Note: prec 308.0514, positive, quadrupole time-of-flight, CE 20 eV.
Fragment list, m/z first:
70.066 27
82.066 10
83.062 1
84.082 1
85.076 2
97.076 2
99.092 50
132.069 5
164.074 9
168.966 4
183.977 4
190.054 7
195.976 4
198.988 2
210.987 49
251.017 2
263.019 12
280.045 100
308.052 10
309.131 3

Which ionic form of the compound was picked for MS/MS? [M+H]+. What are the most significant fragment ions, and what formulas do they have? 82.066 C5H8N+; 70.066 C4H8N+. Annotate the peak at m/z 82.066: C5H8N+. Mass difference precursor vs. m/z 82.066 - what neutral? C7H7BrN4. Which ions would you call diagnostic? 70.066 = pyrrolinium (proline/pyrrolidine immonium). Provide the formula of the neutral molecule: C12H14BrN5. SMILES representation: c1cc(-c2nnn(CC3CCNC3)n2)ccc1Br.
